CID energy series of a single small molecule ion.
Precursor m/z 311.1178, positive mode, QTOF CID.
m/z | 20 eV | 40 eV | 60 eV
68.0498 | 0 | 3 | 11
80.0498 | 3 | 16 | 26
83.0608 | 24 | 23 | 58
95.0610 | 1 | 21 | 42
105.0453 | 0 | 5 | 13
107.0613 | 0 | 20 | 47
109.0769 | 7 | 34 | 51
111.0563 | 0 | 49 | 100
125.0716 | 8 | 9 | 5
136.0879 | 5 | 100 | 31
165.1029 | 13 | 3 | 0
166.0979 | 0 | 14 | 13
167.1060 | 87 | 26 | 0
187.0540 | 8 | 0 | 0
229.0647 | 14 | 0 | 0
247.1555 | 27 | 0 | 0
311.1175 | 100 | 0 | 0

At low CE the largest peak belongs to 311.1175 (C13H19N4O3S+); by high CE, 111.0563 (C5H7N2O+) is largest.
Adduct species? [M+H]+
What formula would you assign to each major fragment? 229.0647 C9H13N2O3S+; 166.0979 C8H12N3O+; 136.0879 C7H10N3+; 111.0563 C5H7N2O+; 109.0769 C6H9N2+; 107.0613 C6H7N2+; 105.0453 C6H5N2+; 95.0610 C5H7N2+
Chemical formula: C13H18N4O3S
Structure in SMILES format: Cn1cc(C2CN(S(=O)(=O)CC3(C#N)CC3)CCO2)cn1
Known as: 1-({[2-(1-methyl-1H-pyrazol-4-yl)morpholin-4-yl]sulfonyl}methyl)cyclopropane-1-carbonitrile
